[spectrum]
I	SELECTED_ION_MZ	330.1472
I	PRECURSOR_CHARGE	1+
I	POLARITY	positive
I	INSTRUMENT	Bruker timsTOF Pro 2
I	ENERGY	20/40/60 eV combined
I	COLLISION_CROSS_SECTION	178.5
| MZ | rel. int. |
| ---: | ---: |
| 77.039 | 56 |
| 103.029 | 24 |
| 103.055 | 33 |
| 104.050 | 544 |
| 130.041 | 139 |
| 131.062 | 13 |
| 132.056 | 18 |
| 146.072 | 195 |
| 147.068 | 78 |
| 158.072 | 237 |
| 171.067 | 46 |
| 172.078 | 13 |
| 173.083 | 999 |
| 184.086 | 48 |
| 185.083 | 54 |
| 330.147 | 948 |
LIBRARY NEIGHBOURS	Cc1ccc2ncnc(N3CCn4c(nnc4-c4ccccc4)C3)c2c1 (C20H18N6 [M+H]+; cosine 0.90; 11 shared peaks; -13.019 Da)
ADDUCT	[M+H]+
NEUTRAL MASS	329.1389
FORMULA	C18H15N7
FRAGMENTS	173.083 C9H9N4+; 158.072 C9H8N3+; 146.072 C8H8N3+
SMILES	c1ccc(-c2nnc3n2CCN(c2ccc4nccnc4n2)C3)cc1
